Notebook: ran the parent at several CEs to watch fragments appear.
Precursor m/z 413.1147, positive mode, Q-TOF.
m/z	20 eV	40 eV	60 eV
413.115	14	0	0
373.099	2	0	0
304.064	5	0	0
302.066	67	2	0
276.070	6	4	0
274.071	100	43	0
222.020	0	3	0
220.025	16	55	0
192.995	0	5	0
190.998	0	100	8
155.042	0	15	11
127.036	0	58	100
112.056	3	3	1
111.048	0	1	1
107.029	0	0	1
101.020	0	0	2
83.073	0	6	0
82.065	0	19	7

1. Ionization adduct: [M+H]+
2. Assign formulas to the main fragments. 302.066 C13H14F2NO3S+, 82.065 C5H8N+
3. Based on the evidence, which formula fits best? C19H19F3N2O3S
4. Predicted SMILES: O=C(Nc1ccc(F)cc1)C1CCN(S(=O)(=O)c2ccc(C(F)F)cc2)CC1
5. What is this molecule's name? 1-[4-(difluoromethyl)benzenesulfonyl]-N-(4-fluorophenyl)piperidine-4-carboxamide
